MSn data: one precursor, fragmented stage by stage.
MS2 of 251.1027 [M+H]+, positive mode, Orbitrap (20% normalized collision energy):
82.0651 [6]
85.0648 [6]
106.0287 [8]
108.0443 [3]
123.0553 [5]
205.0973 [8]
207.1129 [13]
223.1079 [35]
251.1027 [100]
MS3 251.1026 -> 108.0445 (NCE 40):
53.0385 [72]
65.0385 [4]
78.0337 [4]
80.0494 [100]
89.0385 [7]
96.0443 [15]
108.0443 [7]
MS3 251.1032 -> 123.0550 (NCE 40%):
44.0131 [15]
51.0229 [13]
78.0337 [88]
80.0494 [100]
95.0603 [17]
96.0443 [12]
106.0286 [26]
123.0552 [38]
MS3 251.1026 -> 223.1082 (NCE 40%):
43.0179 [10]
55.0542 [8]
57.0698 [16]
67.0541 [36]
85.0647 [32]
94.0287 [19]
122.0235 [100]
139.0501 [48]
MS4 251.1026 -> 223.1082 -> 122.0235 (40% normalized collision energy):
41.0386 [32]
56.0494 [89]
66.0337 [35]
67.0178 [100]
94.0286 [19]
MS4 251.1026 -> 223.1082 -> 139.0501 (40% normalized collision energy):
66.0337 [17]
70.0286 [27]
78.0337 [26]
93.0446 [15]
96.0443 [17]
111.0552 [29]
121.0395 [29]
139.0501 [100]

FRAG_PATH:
C12H15N2O4+ -(C6H9NO3)-> C6H6NO+
C12H15N2O4+ -(C6H8O3)-> C6H7N2O+
C12H15N2O4+ -(CO)-> C11H15N2O3+ -(C5H11NO)-> C6H4NO2+
C12H15N2O4+ -(CO)-> C11H15N2O3+ -(C5H8O)-> C6H7N2O2+
- Based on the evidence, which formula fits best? C12H14N2O4
- Can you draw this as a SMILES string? n1ccc(C(=O)NCC2CCCO2)cc1C(=O)O
